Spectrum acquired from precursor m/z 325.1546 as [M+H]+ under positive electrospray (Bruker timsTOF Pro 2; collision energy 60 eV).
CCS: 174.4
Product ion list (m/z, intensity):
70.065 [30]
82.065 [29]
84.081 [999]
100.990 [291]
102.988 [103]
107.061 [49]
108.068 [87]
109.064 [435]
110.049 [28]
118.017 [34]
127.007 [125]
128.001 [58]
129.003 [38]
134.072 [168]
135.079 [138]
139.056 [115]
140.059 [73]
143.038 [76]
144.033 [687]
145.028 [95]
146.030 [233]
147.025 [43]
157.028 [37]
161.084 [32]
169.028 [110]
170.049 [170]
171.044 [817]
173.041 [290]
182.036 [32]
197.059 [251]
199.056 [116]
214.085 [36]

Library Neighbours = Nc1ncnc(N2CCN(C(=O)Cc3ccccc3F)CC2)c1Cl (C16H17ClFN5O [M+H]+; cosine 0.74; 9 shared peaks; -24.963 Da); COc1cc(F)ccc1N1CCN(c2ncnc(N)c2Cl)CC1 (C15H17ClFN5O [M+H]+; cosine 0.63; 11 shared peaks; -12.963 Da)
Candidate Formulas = C15H24F3O2P (+2.2 ppm), C14H21ClN6O (+2.4 ppm), C12H17FN8O2 (+4.5 ppm), C11H21FN4O6 (+8.7 ppm); 44 CHNOPSFCl formulas within 10 ppm
Formula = C14H21ClN6O
Name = 3-[4-(6-amino-5-chloropyrimidin-4-yl)piperazin-1-yl]azepan-2-one
Smiles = N1CCCCC(N2CCN(c3ncnc(N)c3Cl)CC2)C1=O
